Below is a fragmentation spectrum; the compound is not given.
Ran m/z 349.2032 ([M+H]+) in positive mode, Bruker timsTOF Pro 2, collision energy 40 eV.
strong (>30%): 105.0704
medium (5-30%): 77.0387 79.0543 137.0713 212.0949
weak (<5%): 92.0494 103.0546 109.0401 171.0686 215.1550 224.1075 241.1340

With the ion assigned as [M+H]+, the free molecule has mass 349.2032 - 1.0073 = 348.1959.
Within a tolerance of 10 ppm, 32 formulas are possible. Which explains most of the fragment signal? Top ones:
C18H25FN4O2 -0.7 ppm, 98%
C19H29N2O2P -2.1 ppm, 98%
C21H24N4O +2.6 ppm, 100%
C11H22F2N10O +3.8 ppm, 100%
Fragment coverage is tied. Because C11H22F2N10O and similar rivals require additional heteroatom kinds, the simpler C21H24N4O is chosen (+2.6 ppm; RDBE 12).
Taking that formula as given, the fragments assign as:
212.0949 C13H12N2O+, loss of C8H13N2
137.0713 C7H9N2O+, loss of C14H16N2
109.0401 C5H5N2O+, loss of C16H20N2
105.0704 C8H9+, loss of C13H16N4O
103.0546 C8H7+, loss of C13H18N4O
79.0543 C6H7+, loss of C15H18N4O
77.0387 C6H5+, loss of C15H20N4O; phenyl
Structural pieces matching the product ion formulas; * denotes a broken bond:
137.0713 *C(=O)c1cc(C)nn1CC
109.0401 *C(=O)c1cc(C)nn1*
105.0704 *Cc1ccccc1C
103.0546 *Cc1ccccc1C
Everything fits CCn1nc(C)cc1C(=O)N(Cc1ccccn1)Cc1ccccc1C, a C21H24N4O molecule.
